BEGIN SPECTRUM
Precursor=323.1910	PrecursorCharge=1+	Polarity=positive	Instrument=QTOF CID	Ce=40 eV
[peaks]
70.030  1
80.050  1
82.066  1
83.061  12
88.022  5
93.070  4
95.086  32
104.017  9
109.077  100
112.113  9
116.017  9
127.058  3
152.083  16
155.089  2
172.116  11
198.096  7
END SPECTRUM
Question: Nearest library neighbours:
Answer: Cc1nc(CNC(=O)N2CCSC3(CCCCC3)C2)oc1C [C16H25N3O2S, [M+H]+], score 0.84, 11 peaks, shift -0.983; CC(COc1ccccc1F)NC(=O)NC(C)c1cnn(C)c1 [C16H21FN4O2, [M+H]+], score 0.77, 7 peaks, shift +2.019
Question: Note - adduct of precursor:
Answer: [M+H]+
Question: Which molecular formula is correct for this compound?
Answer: C16H26N4OS
Question: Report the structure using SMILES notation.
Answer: CC(NC(=O)N1CCSC2(CCCCC2)C1)c1cnn(C)c1
